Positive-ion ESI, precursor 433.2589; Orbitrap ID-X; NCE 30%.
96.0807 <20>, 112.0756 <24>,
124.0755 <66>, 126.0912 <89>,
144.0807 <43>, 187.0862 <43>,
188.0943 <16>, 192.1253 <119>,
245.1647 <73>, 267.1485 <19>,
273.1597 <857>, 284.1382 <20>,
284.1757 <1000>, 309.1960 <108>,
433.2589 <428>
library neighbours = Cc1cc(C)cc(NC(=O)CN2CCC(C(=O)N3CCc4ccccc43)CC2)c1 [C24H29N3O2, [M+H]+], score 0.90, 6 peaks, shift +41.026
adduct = [M+H]+
neutral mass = 432.2525
candidate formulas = C25H36O6 (+1.0 ppm), C26H32N4O2 (-2.1 ppm), C19H32N10S (-3.7 ppm); 46 CHNOPSFCl formulas within 5 ppm
formula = C26H32N4O2
precursor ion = C26H33N4O2+
smiles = c1c(C)cc(NC(=O)CN2CCC(C(=O)NCCc3c[nH]c4ccccc34)CC2)cc1C
